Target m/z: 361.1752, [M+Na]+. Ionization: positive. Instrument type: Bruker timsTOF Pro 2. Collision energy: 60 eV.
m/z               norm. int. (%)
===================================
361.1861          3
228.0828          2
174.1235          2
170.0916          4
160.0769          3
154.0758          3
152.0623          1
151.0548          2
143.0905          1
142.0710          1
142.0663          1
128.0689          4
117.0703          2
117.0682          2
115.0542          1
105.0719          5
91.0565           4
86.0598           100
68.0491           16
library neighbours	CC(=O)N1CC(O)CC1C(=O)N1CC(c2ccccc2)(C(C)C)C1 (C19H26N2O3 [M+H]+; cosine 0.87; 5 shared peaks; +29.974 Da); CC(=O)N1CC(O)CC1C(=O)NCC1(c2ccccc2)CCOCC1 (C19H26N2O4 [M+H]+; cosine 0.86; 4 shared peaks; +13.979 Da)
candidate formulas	C18H22N6O (+1.4 ppm), C16H27N4O2P (-3.5 ppm), C13H22F4N6 (+5.2 ppm), C13H28FN4O3P (-6.9 ppm), C15H32ClN2O2P (-8.9 ppm); 37 CHNOPSFCl formulas within 10 ppm
formula	C18H22N6O
rdbe	11
groups	nitrile; urea; benzene ring
smiles	CCc1nc2n(n1)CCCC2NC(=O)NC(C)c1cccc(C#N)c1
name	1-[1-(3-cyanophenyl)ethyl]-3-{2-ethyl-5H,6H,7H,8H-[1,2,4]triazolo[1,5-a]pyridin-8-yl}urea
